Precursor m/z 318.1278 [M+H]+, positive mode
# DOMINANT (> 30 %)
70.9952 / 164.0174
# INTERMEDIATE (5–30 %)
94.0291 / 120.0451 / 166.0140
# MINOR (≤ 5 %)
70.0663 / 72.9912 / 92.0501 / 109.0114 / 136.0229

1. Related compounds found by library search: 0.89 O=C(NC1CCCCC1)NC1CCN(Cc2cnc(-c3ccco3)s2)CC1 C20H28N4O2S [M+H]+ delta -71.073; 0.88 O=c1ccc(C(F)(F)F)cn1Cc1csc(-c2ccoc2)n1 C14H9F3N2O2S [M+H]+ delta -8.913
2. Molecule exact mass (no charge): 317.1198
3. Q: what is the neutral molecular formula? C16H19N3O2S
4. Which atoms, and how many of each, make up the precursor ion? C16H20N3O2S+
5. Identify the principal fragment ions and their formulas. 164.0174 C8H6NOS+; 120.0451 C7H6NO+; 94.0291 C5H4NO+
6. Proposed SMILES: O=C(NC1CC1)C1CCCN1Cc1cnc(-c2ccco2)s1
7. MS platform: Bruker timsTOF Pro 2
8. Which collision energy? 60 eV
9. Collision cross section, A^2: 174.4
